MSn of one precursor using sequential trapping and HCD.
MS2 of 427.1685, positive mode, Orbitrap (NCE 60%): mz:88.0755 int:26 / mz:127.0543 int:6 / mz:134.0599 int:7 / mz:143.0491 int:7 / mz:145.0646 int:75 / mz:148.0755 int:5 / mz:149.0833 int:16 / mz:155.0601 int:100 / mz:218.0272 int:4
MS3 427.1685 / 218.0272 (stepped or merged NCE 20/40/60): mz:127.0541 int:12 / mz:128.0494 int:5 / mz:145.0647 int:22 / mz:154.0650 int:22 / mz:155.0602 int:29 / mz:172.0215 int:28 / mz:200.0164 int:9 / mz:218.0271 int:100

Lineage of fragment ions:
C23H27N2O4S+, minus C12H19NO2 gives C11H8NO2S+
ADDUCT	[M+H]+
FORMULA	C23H26N2O4S
SMILES	c1ccc(S(=O)(=O)NCC(c2cccc(OC)c2)N2CCOCC2)c2ccccc12
